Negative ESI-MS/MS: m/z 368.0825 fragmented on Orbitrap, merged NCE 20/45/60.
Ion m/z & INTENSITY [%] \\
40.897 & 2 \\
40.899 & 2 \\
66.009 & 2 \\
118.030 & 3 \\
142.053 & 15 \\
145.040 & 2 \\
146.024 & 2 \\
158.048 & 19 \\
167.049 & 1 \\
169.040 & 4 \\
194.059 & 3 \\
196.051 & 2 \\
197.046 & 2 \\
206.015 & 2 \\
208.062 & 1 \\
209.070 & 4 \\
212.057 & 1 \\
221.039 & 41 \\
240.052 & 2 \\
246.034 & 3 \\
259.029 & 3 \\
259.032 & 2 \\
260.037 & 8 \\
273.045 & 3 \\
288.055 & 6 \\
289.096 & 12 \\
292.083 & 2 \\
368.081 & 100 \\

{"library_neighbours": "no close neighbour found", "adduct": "[M-H]-", "neutral_mass": "369.0896", "formula": "C17H15N5O3S", "smiles": "CS(=O)(=O)c1ccc(-c2cnc(NCc3ccco3)n3cnnc23)cc1"}
